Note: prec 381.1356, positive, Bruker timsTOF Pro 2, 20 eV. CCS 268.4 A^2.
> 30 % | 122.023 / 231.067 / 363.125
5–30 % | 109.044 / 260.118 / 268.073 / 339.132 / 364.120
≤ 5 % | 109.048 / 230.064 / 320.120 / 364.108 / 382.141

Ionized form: [M+H]+
What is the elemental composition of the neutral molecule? C20H17FN4O3
What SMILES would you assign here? c1(NC(=O)c2cccnc2OCc2ccccc2F)cccc(NC(N)=O)c1
Structure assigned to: N-[3-(carbamoylamino)phenyl]-2-[(2-fluorophenyl)methoxy]pyridine-3-carboxamide
